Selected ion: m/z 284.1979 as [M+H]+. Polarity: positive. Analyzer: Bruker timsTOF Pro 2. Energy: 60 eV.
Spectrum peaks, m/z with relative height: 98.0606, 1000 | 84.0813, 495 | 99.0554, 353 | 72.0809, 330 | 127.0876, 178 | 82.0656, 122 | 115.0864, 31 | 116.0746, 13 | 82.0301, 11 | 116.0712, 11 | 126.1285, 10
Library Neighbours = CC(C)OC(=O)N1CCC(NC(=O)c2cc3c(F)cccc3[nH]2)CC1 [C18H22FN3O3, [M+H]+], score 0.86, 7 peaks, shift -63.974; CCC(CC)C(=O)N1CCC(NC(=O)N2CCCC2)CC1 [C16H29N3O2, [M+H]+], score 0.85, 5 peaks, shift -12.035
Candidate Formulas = C11H26FN3O4 (-0.4 ppm), C14H25N3O3 (+3.6 ppm), C12H22FN7 (-5.1 ppm), C8H26N7O2P (+7.3 ppm), C9H23F2N7O (-9.2 ppm); 9 CHNOPSFCl formulas within 10 ppm
Formula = C14H25N3O3
Diagnostic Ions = 84.0813 = tetrahydropyridinium (piperidine type)
Smiles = CC(C)OC(=O)N1CCC(NC(=O)N2CCCC2)CC1
